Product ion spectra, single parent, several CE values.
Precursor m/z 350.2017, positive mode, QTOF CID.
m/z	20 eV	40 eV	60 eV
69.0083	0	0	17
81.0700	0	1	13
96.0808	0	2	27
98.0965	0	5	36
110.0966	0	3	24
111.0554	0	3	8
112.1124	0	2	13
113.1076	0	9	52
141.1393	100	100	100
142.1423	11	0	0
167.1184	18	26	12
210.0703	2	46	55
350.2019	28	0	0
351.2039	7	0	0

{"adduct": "[M+H]+", "fragments": "210.0703 C9H12N3OS+; 167.1184 C9H15N2O+; 141.1393 C8H17N2+; 113.1076 C6H13N2+; 112.1124 C7H14N+; 110.0966 C7H12N+; 98.0965 C6H12N+; 96.0808 C6H10N+", "formula": "C17H27N5OS", "smiles": "CN1C2CCC1CN(C(=O)Nc1nnc(CC3CCCC3)s1)CC2"}
